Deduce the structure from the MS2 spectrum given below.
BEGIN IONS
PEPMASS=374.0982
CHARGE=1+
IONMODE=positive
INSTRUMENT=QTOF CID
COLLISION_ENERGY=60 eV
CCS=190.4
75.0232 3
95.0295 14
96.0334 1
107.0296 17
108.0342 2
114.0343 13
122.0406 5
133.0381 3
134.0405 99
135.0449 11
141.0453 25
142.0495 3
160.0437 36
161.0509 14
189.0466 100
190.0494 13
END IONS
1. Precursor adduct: [M+H]+
2. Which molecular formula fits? C18H16FN3O3S
3. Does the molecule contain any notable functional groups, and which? amide; benzene ring; pyrazole; aryl fluoride
4. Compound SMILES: CN(C(=O)c1ccn(-c2ccccc2F)n1)c1ccc(S(C)(=O)=O)cc1
